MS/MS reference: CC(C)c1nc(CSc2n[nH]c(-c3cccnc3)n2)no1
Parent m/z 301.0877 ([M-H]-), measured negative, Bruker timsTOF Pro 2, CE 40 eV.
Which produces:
strong (>30%): 177.0236
medium (5-30%): 148.0092 111.0563 145.0516 176.0156 120.9989
weak (<5%): 103.0287
